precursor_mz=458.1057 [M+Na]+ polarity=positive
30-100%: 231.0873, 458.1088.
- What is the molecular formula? C22H18FN5O2S
- What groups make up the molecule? amide, benzene ring, thiophene, aryl fluoride
- In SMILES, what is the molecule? NC(=O)c1cccc(CCNC(=O)c2nc(-c3cccs3)n(-c3cccc(F)c3)n2)c1
- MS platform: Orbitrap ID-X
- Which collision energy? NCE 20/45/60 merged
